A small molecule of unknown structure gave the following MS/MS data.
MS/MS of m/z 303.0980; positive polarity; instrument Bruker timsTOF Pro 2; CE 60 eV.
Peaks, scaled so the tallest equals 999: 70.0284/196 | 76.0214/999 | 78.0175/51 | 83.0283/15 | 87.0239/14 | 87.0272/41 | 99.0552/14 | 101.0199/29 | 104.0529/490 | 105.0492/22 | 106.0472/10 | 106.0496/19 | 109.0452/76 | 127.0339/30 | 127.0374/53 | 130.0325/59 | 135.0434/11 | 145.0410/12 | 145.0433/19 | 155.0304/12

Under [M+H]+, neutral M equals 303.0980 - 1.0073 = 302.0907 Da.
Tolerance 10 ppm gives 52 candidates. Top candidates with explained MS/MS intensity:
C10H17F3N2O3S -1.6 ppm, 95%
C13H16F2N2O2S +2.2 ppm, 97%
C13H19FN2OS2 -5.2 ppm, 95%
Tie-break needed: C13H16F2N2O2S = C10H17F3N2O3S on fragment coverage. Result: C13H16F2N2O2S (+2.2 ppm, RDBE 6).
Subformula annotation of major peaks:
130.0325 C5H8NOS+, loss of C8H9F2NO
109.0452 C7H6F+, loss of C6H11FN2O2S; fluorobenzyl
104.0529 C4H10NS+, loss of C9H7F2NO2
76.0214 C2H6NS+, loss of C11H11F2NO2
70.0284 C3H4NO+, loss of C10H13F2NOS
Solution: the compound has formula C13H16F2N2O2S and SMILES O=C(NCCOc1ccc(F)c(F)c1)N1CCSCC1.
